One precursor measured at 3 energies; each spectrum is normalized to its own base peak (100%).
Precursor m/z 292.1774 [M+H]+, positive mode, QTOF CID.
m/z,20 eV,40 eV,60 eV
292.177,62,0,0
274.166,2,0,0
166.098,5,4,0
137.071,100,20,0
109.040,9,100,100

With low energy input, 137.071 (C7H9N2O+) is the prominent product ion; with high energy input, 109.040 (C5H5N2O+) is.
Q: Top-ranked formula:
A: C14H21N5O2
Q: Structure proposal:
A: c1(C(C)(C)C)nc(CNC(=O)c2cc(C)nn2CC)no1
